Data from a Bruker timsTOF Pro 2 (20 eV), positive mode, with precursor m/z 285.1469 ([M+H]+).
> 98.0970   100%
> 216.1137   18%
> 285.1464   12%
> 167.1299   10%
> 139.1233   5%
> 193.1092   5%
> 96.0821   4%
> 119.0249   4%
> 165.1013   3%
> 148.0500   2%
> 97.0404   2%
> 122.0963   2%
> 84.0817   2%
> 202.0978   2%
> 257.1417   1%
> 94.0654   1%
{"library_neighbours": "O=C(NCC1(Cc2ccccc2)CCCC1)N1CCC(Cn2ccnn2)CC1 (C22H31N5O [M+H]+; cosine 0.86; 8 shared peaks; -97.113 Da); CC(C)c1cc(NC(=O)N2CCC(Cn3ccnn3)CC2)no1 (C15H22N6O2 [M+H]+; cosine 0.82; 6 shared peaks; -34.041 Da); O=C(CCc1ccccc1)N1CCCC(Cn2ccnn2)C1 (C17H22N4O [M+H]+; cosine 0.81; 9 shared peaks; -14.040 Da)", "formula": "C14H16N6O", "fragments": "216.1137 C12H14N3O+; 167.1299 C8H15N4+; 98.0970 C6H12N+", "name": "5-{4-[(1H-1,2,3-triazol-1-yl)methyl]piperidine-1-carbonyl}-1H-pyrrole-3-carbonitrile", "smiles": "N#Cc1c[nH]c(C(=O)N2CCC(Cn3ccnn3)CC2)c1"}
